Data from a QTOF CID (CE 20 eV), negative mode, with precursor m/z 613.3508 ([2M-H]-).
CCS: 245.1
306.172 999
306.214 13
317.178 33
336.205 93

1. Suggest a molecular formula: C18H21N5
2. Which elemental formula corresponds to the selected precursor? C36H41N10-
3. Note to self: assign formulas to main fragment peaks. 306.172 C18H20N5-
